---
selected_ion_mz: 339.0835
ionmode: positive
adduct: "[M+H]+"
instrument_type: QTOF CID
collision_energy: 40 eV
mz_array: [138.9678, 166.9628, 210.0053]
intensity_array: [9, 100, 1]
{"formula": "C15H18N2O3S2", "fragments": "166.9628 C7H3OS2+, 138.9678 C6H3S2+", "groups": "carboxylic acid, amide, tertiary amine, piperazine, thiophene", "smiles": "O=C(O)CCCN1CCN(C(=O)c2cc3sccc3s2)CC1"}
